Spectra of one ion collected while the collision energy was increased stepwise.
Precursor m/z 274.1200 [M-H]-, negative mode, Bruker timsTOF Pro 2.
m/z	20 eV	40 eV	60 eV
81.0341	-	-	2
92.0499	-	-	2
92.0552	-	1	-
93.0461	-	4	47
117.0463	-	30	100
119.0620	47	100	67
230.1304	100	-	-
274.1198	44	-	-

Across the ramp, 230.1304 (C13H16N3O-) is the base peak at the low end and 117.0463 (C7H5N2-) at the high end.
Identify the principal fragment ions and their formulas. 230.1304 C13H16N3O-, 119.0620 C7H7N2-, 117.0463 C7H5N2-, 93.0461 C5H5N2-. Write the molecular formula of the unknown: C14H17N3O3. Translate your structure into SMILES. O=C(O)C1CCCN(C(=O)c2cncnc2C2CC2)C1.
